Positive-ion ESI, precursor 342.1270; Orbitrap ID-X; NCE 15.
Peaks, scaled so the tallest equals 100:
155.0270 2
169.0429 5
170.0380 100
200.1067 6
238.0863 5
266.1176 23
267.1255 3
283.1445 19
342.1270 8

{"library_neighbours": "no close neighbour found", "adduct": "[M+H]+", "formula": "C18H19N3O2S", "smiles": "CCOc1ccc2ccccc2c1C1NC(=S)NC(C)=C1C(N)=O", "name": "4-(2-ethoxy-1-naphthyl)-6-methyl-2-thioxo-1,2,3,4-tetrahydro-5-pyrimidinecarboxamide"}
